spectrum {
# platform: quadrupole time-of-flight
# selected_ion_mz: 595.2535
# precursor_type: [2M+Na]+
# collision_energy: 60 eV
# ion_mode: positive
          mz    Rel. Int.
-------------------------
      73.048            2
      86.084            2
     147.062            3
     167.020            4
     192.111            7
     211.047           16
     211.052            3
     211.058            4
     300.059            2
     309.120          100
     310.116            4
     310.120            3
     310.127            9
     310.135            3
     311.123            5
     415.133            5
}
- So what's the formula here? C16H18N2O3
- Translate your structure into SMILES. CC(CO)(NC(=O)c1ocnc1-c1ccccc1)C1CC1
- Which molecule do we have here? N-(2-cyclopropyl-1-hydroxypropan-2-yl)-4-phenyl-1,3-oxazole-5-carboxamide
